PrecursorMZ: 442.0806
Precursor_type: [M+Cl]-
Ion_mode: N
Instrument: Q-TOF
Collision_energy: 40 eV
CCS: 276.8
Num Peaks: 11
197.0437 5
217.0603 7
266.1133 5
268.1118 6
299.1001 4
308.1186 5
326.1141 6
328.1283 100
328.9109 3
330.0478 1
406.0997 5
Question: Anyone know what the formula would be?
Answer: C16H20F3N3O4S
Question: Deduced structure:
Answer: CC(=O)Nc1ccc(NC(=O)C2CCCN(S(C)(=O)=O)C2)c(C(F)(F)F)c1
